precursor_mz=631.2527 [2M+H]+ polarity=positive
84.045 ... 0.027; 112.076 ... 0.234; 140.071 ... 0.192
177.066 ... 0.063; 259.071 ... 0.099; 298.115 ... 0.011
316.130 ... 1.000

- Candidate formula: C16H17N3O4
- Which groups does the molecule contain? amide; lactam; imide; benzene ring
- Suggested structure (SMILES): N1(CC)CC(C(=O)Nc2cccc3c2C(=O)N(C)C3=O)CC1=O
- Name: 1-ethyl-N-(2-methyl-1,3-dioxo-2,3-dihydro-1H-isoindol-4-yl)-5-oxopyrrolidine-3-carboxamide
- Instrument: Bruker timsTOF Pro 2
- Energy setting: 40 eV
- Collision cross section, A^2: 231.1
